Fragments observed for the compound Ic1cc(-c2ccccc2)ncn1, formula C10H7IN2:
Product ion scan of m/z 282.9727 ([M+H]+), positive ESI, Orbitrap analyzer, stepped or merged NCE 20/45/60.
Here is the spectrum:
MAJOR (30-100%): 282.9733 [C10H8IN2+], 155.0605 [C10H7N2+], 156.0682 [C10H8N2+], 102.0463, 130.0652 | MODERATE (5-30%): 129.0573, 128.0495 | MINOR (0-5%): 91.0541
